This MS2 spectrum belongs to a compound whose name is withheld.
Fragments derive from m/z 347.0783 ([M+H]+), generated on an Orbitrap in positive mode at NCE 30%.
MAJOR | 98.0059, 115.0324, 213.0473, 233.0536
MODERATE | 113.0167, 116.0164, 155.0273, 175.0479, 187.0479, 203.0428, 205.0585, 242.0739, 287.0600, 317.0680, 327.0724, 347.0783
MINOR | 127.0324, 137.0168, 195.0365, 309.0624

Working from [M+H]+: M = 347.0783 - 1.0073 = 346.0710 Da.
How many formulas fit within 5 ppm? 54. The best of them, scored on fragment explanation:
C13H13F3N4O2S -0.3 ppm, 98%
C14H17F2N2O2PS -1.8 ppm, 98%
C9H20FN4O3PS2 +3.4 ppm, 96%
Coverage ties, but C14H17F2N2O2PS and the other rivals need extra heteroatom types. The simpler C13H13F3N4O2S is right (-0.3 ppm; RDBE 8).
Annotated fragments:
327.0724 C13H13F2N4O2S+, loss of hydrogen fluoride (FH)
233.0536 C9H8F3N2O2+, loss of C4H6N2S
213.0473 C9H7F2N2O2+, loss of C4H7FN2S
205.0585 C8H8F3N2O+, loss of C5H6N2OS
203.0428 C8H6F3N2O+, loss of C5H8N2OS
175.0479 C7H6F3N2+, loss of C6H8N2O2S
155.0273 C6H7N2OS+, loss of C7H7F3N2O
115.0324 C4H7N2S+, loss of C9H7F3N2O2
98.0059 C4H4NS+, loss of C9H10F3N3O2
Fragment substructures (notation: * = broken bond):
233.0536 *C(=O)Cn1nc(C(F)(F)F)c2c1CCOC2
205.0585 *Cn1nc(C(F)(F)F)c2c1CCOC2
203.0428 *Cn1nc(C(F)(F)F)c2c1CCOC2
155.0273 *CC(=O)NCc1nccs1
Correct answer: O=C(Cn1nc(C(F)(F)F)c2c1CCOC2)NCc1nccs1 with formula C13H13F3N4O2S
